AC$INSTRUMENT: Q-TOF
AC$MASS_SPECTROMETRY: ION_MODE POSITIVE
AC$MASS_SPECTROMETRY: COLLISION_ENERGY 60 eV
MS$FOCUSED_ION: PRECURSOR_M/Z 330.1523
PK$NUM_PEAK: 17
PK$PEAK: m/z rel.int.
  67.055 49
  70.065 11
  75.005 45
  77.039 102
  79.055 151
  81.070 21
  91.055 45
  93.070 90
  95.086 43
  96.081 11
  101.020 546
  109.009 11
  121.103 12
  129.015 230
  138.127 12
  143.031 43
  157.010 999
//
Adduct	[M+H]+
Neutral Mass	329.1439
Candidate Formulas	C17H17F2N5 (-0.5 ppm), C16H21F2NO4 (+3.5 ppm), C14H18F3N5O (-4.0 ppm), C12H28NO5PS (+7.4 ppm), C13H23ClF3N3O (-9.6 ppm); 43 CHNOPSFCl formulas within 10 ppm
Formula	C16H21F2NO4
Smiles	O=C(NC(CO)C(O)C1CCCCC1)c1ccc(O)c(F)c1F
